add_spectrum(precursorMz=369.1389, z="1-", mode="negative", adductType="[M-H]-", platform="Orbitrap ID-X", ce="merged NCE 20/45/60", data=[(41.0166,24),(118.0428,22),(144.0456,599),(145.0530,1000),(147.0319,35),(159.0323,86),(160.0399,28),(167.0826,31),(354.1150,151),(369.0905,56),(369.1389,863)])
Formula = C19H22N4O2S
Smiles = COc1ccc2[nH]cc(CC(=O)NC3CCN(c4nccs4)CC3)c2c1
